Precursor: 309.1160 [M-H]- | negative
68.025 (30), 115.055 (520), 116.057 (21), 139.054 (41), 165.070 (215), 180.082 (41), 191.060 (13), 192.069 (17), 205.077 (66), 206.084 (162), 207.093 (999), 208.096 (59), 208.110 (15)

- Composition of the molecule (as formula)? C17H15FN4O
- Top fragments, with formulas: 180.082 C13H10N-; 165.070 C13H9-; 68.025 C2H2N3-
- Inferred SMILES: Cc1ccc(-c2ccc(C(=O)NCc3nnc[nH]3)c(F)c2)cc1
- Instrument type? Bruker timsTOF Pro 2
- Collision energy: 60 eV
- CCS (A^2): 186.2
